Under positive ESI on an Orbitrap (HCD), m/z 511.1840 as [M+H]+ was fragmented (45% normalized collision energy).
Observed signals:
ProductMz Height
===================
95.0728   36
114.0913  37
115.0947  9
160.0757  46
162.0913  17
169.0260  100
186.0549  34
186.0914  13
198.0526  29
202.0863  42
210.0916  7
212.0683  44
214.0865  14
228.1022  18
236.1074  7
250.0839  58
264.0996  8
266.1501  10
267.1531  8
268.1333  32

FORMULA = C28H25F3N2O4
FRAGMENTS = 250.0839 C14H11F3N+, 212.0683 C11H9F3N+, 202.0863 C12H12NO2+, 186.0549 C11H8NO2+, 169.0260 C9H4F3+, 160.0757 C10H10NO+, 114.0913 C6H12NO+, 95.0728 C6H9N+
SMILES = COc1ccc2nccc(C(=O)CCC3CCN(CC#Cc4cc(F)cc(F)c4F)CC3C(=O)O)c2c1
